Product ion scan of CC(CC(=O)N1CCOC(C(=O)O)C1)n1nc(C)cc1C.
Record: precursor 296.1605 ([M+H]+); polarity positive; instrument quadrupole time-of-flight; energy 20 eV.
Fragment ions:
> 30 %: 165.103 [C9H13N2O+]
5–30 %: 97.077 [C5H9N2+], 200.093 [C9H14NO4+], 296.161 [C14H22N3O4+]
≤ 5 %: 132.066 [C5H10NO3+], 154.087 [C8H12NO2+]
